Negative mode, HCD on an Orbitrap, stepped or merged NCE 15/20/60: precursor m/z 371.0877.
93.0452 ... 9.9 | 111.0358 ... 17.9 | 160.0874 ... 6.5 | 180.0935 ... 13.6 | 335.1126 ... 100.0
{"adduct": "[M+Cl]-", "formula": "C16H15F3N4O", "smiles": "O=C(Nc1cc(F)cc(F)c1)N1CCN(c2ncccc2F)CC1"}
